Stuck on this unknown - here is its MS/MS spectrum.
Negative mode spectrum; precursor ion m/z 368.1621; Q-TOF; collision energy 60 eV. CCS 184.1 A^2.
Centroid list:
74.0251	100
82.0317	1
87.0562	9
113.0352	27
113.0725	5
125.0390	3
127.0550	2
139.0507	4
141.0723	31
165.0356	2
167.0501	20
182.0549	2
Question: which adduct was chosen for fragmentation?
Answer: [M-H]-
Question: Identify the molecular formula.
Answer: C20H23N3O4
Question: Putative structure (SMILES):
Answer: CNC(=O)C1COCCN1C(=O)CNC(=O)Cc1cccc2ccccc12
